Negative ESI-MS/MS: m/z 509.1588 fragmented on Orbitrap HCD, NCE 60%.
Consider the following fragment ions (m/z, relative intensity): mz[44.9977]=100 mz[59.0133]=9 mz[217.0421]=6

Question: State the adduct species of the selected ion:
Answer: [M+HCOO]-
Question: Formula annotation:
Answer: C24H29ClO7
Question: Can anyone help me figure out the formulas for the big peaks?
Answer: 217.0421 C13H10ClO-; 59.0133 C2H3O2-
Question: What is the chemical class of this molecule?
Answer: Benzenoids / Benzene and substituted derivatives
Question: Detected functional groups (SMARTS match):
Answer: alcohol, benzene ring, aryl chloride
Question: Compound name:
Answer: Bexagliflozin
Question: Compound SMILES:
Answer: OCC1OC(c2ccc(Cl)c(Cc3ccc(OCCOC4CC4)cc3)c2)C(O)C(O)C1O
